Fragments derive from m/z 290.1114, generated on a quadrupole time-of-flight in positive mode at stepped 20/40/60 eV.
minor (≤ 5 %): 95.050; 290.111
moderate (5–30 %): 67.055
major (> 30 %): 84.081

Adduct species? [M+H]+. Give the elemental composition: C12H14F3N3O2. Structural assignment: C(=O)(Nc1cc(C(F)(F)F)c[nH]c1=O)C1(N)CCCC1.
